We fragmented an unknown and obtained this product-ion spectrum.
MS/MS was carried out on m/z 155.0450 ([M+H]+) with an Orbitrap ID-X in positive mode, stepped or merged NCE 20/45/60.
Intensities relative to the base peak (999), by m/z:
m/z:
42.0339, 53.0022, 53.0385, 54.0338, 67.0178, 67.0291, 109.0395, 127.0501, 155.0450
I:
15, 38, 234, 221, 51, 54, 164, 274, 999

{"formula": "C6H6N2O3", "smiles": "Cc1cc(=O)c(C(=O)O)n[nH]1"}
